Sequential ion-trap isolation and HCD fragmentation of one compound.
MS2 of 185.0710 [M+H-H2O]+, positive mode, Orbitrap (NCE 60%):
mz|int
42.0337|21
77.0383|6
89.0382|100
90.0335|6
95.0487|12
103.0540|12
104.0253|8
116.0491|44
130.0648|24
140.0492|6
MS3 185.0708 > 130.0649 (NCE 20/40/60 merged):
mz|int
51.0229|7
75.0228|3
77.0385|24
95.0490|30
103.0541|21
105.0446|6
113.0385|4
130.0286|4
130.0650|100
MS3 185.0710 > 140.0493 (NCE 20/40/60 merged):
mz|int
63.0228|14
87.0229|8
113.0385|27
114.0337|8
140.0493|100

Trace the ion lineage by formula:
C11H9N2O+ -(C2HNO)-> C9H8N+
C11H9N2O+ -(CH3NO)-> C10H6N+
- What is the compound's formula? C11H10N2O2
- Elucidated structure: c1cn(-c2ccccc2C(=O)O)nc1C
